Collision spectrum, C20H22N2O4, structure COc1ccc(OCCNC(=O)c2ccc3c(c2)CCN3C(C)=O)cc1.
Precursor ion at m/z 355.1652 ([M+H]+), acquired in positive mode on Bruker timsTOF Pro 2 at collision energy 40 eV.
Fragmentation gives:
- strong (30-100%): 188.0714	146.0610
- medium (5-30%): 231.1133	189.1020	118.0662
- weak (0-5%): 217.1020
CCS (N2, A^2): 193.4
